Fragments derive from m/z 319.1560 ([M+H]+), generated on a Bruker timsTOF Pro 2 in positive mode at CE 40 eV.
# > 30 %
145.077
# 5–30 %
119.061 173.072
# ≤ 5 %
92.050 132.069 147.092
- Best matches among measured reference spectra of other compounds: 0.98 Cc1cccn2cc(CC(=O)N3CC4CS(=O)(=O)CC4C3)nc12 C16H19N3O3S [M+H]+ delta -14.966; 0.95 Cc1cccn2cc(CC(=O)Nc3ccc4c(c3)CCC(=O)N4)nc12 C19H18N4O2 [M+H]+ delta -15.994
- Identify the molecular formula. C19H18N4O
- Groups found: amide; benzene ring; pyridine; indole; imidazole
- Structure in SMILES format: Cc1cc2cc(NC(=O)Cc3cn4cccc(C)c4n3)ccc2[nH]1
